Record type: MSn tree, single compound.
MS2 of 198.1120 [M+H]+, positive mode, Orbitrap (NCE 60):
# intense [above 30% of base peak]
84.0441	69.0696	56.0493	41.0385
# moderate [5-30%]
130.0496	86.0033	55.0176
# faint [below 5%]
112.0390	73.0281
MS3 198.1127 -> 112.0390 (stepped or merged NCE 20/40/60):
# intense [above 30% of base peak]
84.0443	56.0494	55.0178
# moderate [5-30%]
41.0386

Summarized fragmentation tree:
C10H16NO3+ -(C5H10O)-> C5H6NO2+
{"formula": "C10H15NO3", "smiles": "C1(N2CC(C(=O)O)CC2=O)CCCC1"}
